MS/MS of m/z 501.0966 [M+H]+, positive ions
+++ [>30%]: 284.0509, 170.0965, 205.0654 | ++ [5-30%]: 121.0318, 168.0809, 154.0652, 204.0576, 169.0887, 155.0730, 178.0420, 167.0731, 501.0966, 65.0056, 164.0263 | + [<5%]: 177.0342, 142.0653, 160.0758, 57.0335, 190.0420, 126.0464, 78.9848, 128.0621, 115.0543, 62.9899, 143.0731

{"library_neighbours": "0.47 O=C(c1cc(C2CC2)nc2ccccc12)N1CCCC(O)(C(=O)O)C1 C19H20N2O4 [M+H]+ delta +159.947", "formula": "C21H20ClF3N4O3S", "fragments": "284.0509 C13H15ClNO2S+; 170.0965 C12H12N+; 121.0318 C4H9O2S+", "smiles": "CS(=O)(=O)CCCn1c(Cn2c(=O)n(CC(F)(F)F)c3ccncc32)cc2cc(Cl)ccc21", "name": "Rilematovir", "instrument": "Orbitrap ID-X, MSn scans merged into one pseudo-MS2", "collision_energy": "NCE 20/30/40/60 merged"}
